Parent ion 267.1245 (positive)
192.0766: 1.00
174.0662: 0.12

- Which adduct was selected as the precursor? [M+H]+
- Predicted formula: C15H14N4O
- Proposed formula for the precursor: C15H15N4O+
- Identify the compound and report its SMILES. Cc1cc(C)n2ncc(C(=O)Nc3ccccc3)c2n1
- Instrument: Orbitrap ID-X
- Energy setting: NCE 20
